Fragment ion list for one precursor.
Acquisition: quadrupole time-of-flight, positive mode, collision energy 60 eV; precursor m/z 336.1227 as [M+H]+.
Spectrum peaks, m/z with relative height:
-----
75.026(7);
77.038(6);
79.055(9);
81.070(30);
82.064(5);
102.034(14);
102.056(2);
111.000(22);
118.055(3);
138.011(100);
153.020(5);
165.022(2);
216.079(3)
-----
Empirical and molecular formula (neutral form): C15H18ClN5O2. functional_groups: amide; benzene ring; aryl chloride. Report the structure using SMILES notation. CC1(C)CC(NC(=O)Cn2nnc(-c3ccc(Cl)cc3)n2)CO1.
